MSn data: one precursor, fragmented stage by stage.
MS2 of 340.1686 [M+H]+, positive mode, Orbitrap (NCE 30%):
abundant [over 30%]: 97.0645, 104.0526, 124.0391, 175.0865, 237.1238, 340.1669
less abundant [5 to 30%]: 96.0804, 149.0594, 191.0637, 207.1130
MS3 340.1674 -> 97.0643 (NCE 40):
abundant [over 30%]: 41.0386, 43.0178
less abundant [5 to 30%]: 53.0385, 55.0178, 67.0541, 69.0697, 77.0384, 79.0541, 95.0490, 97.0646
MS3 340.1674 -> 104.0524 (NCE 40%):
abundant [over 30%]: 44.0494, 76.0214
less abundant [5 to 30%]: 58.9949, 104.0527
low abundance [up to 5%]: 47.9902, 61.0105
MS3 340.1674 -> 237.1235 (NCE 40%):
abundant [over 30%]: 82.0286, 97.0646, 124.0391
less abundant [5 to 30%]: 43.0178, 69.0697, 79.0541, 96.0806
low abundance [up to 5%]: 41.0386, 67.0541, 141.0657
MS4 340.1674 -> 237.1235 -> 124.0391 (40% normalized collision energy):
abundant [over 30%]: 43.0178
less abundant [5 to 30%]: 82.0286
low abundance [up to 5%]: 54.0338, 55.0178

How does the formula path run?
C16H26N3O3S+ -(C10H17N3O2S)-> C6H9O+
C16H26N3O3S+ -(C12H16N2O3)-> C4H10NS+
C16H26N3O3S+ -(C4H9NS)-> C12H17N2O3+ -(C6H11NO)-> C6H6NO2+
- Formula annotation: C16H25N3O3S
- Putative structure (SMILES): Cc1noc(C)c1C(=O)NCC1(N2CCSCC2)CCOCC1
